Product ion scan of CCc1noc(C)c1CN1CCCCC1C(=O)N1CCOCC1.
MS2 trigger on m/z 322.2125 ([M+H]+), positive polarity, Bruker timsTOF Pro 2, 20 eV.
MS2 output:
strong (>30%): 96.0448 [C5H6NO+] 199.1445 [C10H19N2O2+] 207.1495 [C12H19N2O+] 322.2129 [C17H28N3O3+]
medium (5-30%): 84.0813 [C5H10N+] 124.0761 [C7H10NO+] 197.1291 [C10H17N2O2+] 211.1445 [C11H19N2O2+]
